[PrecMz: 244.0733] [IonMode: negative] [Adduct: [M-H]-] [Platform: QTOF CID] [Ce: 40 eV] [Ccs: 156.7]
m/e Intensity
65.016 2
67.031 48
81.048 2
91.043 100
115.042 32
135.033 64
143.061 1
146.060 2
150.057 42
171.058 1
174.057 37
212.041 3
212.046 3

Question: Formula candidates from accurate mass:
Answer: C12H11N3O3 (+2.2 ppm), C9H15ClF3NO (+4.7 ppm), C7H12ClN7O (+5.7 ppm); 19 CHNOPSFCl formulas within 10 ppm
Question: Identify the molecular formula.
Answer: C12H11N3O3
Question: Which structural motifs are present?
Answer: ester, amide, methoxy, benzene ring, pyrazole
Question: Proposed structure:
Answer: COC(=O)c1cccc(NC(=O)c2cc[nH]n2)c1
